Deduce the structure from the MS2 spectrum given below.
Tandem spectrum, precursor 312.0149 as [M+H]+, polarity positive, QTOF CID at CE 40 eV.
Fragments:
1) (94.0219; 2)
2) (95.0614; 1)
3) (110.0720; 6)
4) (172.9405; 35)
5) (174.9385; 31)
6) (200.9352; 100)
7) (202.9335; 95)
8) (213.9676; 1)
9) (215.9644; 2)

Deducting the [M+H]+ adduct from the precursor gives 312.0149 - 1.0073 = 311.0076 Da.
Elemental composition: C12H11BrFN3O, +2.2 ppm, RDBE 8.
Product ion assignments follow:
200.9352 C7H3BrFO+, loss of C5H9N3
172.9405 C6H3BrF+, loss of C6H9N3O
Substructure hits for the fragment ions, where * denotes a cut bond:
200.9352 *C(=O)c1ccc(F)c(Br)c1
172.9405 *c1ccc(F)c(Br)c1
Top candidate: 3-bromo-4-fluoro-N-methyl-N-(1-methyl-1H-pyrazol-4-yl)benzamide, C12H11BrFN3O, SMILES CN(C(=O)c1ccc(F)c(Br)c1)c1cnn(C)c1
